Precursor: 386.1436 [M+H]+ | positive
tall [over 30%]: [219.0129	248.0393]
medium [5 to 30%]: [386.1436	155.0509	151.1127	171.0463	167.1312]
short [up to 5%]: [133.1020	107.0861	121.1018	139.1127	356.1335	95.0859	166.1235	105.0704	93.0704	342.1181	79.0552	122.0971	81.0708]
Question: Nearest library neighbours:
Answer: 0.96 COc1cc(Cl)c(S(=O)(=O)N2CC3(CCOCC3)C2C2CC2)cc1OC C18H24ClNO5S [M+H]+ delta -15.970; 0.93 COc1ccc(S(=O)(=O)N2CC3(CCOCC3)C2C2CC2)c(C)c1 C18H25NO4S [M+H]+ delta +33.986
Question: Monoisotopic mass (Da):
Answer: 385.1359
Question: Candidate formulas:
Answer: C18H24FNO5S (+1.0 ppm), C13H25ClF5N3S (-3.8 ppm), C15H28FNO5S2 (-7.7 ppm); 106 CHNOPSFCl formulas within 10 ppm
Question: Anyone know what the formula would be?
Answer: C18H24FNO5S
Question: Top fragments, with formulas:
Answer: 356.1335 C17H23FNO4S+, 248.0393 C9H11FNO4S+, 219.0129 C8H8FO4S+, 167.1312 C10H17NO+, 155.0509 C8H8FO2+, 139.1127 C9H15O+, 107.0861 C8H11+
Question: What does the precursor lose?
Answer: CH2O (formaldehyde) to 356.1335
Question: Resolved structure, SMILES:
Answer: COc1cc(F)c(S(=O)(=O)N2CC3(CCOCC3)C2C2CC2)cc1OC
Question: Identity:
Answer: 1-cyclopropyl-2-(2-fluoro-4,5-dimethoxybenzenesulfonyl)-7-oxa-2-azaspiro[3.5]nonane
Question: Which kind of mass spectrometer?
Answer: Bruker timsTOF Pro 2
Question: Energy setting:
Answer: 20 eV
Question: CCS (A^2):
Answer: 187.7
